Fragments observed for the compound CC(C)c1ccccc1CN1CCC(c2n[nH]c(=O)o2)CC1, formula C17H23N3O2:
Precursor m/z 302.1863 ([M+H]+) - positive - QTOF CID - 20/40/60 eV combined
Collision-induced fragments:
(77.0391, 0.07)
(79.0548, 0.06)
(91.0548, 0.03)
(93.0703, 0.03)
(103.0546, 0.05)
(105.0704, 1.00)
(133.1017, 0.52)
(302.1868, 0.23)
